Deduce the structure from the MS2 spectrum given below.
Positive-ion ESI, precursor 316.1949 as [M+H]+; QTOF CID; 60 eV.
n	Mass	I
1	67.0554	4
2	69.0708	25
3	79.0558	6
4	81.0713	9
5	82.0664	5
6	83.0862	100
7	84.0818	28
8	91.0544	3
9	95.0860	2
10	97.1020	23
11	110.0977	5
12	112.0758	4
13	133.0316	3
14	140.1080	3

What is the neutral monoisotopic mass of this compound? 315.1868. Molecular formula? C16H29NO3S. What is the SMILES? CCCCC1CCC(C(=O)NCCC2CS(=O)(=O)C2)CC1.
